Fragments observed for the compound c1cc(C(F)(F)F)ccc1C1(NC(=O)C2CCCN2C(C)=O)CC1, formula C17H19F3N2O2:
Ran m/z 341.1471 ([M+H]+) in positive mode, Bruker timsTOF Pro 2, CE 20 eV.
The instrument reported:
MZ | 70.0652 | 112.0761 | 140.0713 | 299.1370 | 341.1469
INTENSITY | 17 | 100 | 54 | 2 | 3
label | C4H8N+ | C6H10NO+ | C7H10NO2+ | C15H18F3N2O+ | C17H20F3N2O2+
Collision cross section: 179.9
